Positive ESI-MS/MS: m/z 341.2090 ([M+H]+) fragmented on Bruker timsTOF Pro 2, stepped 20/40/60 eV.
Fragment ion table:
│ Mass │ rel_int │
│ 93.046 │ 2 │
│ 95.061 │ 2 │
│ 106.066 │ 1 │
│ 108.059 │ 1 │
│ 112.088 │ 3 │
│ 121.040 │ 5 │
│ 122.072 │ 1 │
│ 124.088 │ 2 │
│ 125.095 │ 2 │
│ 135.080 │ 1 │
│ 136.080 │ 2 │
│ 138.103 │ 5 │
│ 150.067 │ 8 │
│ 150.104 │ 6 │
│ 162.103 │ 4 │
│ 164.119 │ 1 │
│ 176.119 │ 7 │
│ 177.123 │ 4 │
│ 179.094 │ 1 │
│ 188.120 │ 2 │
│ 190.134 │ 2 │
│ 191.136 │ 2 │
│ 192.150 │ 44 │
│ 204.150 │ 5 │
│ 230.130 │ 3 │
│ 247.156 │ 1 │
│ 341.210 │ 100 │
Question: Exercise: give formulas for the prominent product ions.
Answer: 192.150 C11H18N3+; 176.119 C10H14N3+; 150.067 C7H8N3O+
Question: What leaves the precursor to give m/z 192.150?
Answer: C7H7N3O
Question: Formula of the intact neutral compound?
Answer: C18H24N6O
Question: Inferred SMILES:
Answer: Cc1ccc(C(=O)N2CC(c3nc(C(C)C)n[nH]3)C(C3CC3)C2)nn1
